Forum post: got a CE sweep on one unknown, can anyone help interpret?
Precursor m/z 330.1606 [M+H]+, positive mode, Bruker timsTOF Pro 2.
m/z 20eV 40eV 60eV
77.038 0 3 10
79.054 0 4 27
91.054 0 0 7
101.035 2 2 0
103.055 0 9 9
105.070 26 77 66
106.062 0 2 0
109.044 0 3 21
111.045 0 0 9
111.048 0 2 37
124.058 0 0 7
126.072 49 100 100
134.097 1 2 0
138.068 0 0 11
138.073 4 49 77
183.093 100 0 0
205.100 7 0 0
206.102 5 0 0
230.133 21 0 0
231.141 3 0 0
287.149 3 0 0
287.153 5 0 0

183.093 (C9H12FN2O+) dominates at low energy and 126.072 (C7H9FN+) at high energy.
- Annotate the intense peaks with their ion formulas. 183.093 C9H12FN2O+, 138.073 C8H9FN+, 126.072 C7H9FN+, 111.048 C6H6FN+, 109.044 C7H6F+, 105.070 C8H9+, 79.054 C6H7+
- What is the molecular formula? C18H20FN3O2
- Structural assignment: Cc1ccc(CNC(=O)NCC(=O)Nc2cc(F)ccc2C)cc1
